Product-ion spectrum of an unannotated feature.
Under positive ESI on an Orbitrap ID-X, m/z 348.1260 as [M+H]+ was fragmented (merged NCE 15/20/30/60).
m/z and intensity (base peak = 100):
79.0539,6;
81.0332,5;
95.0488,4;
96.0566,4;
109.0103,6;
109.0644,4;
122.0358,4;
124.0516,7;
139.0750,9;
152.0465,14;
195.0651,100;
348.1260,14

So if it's [M+H]+, the molecule itself is 348.1260 - 1.0073 = 347.1187 Da.
Of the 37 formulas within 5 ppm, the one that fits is C18H21NO4S (-1.2 ppm, RDBE 9).
Main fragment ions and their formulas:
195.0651 C10H11O4+, loss of C8H11NS
152.0465 C8H8O3+, loss of C10H14NOS
139.0750 C8H11O2+, loss of C10H11NO2S
124.0516 C7H8O2+, loss of C11H14NO2S
109.0103 C6H5S+, loss of C12H17NO4
Answer: C18H21NO4S, COc1cc(C(=O)NCC2(c3cccs3)CC2)cc(OC)c1OC
